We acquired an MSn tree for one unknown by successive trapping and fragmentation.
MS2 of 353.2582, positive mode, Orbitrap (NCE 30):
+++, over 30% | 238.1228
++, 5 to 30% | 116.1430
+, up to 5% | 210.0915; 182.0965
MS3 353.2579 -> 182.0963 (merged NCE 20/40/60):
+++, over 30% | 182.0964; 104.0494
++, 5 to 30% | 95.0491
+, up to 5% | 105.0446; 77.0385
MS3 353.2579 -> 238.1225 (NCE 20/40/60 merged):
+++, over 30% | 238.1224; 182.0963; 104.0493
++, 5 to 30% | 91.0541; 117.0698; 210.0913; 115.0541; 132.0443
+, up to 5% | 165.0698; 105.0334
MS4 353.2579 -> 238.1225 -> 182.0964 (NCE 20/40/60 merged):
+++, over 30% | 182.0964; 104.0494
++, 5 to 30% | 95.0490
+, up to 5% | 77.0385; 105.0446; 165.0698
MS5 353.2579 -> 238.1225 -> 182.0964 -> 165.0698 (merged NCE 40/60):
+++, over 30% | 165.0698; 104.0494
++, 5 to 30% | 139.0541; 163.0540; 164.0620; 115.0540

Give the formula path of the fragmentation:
C23H33N2O+ -(C10H21NO)-> C13H12N+
C23H33N2O+ -(C7H17N)-> C16H16NO+ -(C3H4O)-> C13H12N+ -(H3N)-> C13H9+
What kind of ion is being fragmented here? [M]+
Chemical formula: C23H33N2O+
Chemical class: Diphenylmethanes
Structure, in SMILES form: CC(C)[N+](C)(CCC(C(N)=O)(c1ccccc1)c1ccccc1)C(C)C
Any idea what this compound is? isopropamide
